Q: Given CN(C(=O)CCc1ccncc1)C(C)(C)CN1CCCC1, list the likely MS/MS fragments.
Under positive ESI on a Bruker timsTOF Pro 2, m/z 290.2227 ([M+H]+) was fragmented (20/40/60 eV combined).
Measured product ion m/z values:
dominant [over 30%]: [219.1496]
intermediate [5 to 30%]: [106.0655,165.1027,126.1281,147.0922,290.2228,86.0970]
minor [up to 5%]: [134.0605,96.0812]
Collision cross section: 166.8
